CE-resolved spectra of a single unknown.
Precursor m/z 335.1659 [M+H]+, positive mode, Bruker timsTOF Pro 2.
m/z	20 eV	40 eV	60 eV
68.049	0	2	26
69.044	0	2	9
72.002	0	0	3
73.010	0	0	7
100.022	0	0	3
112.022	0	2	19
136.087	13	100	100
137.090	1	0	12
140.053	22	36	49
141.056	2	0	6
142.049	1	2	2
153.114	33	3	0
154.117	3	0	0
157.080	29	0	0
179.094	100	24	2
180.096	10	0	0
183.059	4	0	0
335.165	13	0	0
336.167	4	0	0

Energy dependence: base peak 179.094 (C8H11N4O+) at low CE -> 136.087 (C7H10N3+) at high CE.
For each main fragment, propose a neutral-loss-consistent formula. 179.094 C8H11N4O+, 157.080 C7H13N2S+, 153.114 C7H13N4+, 140.053 C7H10NS+, 136.087 C7H10N3+, 112.022 C5H6NS+, 68.049 C4H6N+. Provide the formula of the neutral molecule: C15H22N6OS. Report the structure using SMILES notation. CCC(NC(=O)NC1CCCn2nc(C)nc21)c1nc(C)cs1.
